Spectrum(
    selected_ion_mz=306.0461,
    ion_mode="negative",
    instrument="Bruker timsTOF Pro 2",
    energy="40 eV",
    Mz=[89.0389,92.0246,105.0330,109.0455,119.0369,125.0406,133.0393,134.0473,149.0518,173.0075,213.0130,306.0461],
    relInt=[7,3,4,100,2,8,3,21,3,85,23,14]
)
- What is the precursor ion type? [M-H]-
- Predicted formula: C12H10FN5O2S
- Annotate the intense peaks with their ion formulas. 173.0075 C7H6FO2S-, 134.0473 C5H4N5-, 109.0455 C7H6F-, 89.0389 C7H5-
- SMILES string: Cc1ccc(S(=O)(=O)Nc2nc3ncccn3n2)cc1F
